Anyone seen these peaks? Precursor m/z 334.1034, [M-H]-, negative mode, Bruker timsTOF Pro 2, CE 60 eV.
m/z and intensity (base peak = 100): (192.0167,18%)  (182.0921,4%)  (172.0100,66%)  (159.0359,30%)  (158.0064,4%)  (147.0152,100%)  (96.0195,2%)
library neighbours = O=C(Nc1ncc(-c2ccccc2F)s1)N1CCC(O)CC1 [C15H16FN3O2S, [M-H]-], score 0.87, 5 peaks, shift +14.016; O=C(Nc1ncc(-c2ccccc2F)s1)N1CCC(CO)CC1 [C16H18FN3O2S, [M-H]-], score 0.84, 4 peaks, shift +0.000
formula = C16H18FN3O2S
groups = alcohol, urea, benzene ring, thiazole, aryl fluoride
smiles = CC(C)(O)C1CN(C(=O)Nc2ncc(-c3ccccc3F)s2)C1
